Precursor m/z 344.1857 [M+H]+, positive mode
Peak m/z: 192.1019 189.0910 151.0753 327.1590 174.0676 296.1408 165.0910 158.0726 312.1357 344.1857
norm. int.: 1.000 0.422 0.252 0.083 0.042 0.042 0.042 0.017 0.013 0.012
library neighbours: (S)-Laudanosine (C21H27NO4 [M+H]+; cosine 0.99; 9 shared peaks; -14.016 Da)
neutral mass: 343.1784
candidate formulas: C20H25NO4 (+0.2 ppm), C13H25N7O2S (-1.8 ppm), C13H31ClN3O3P (-2.1 ppm); 18 CHNOPSFCl formulas within 5 ppm
formula: C20H25NO4
smiles: COc1ccc(CC2NCCc3cc(OC)c(OC)cc32)cc1OC
name: Tetrahydropapaverine
instrument: Orbitrap ID-X
collision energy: NCE 30
